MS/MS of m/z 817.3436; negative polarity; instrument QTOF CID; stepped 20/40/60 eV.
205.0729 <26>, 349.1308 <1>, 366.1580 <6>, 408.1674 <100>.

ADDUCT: [2M-H]-
FORMULA: C21H23N5O4
PRECURSOR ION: C42H45N10O8-
FRAGMENTS: 408.1674 C21H22N5O4-; 366.1580 C19H20N5O3-; 205.0729 C9H9N4O2-
RDBE: 13
SMILES: CC(=O)NC(CC(=O)Nc1cnc2c(c1)c(=O)n(C)c(=O)n2C)c1ccc(C)cc1
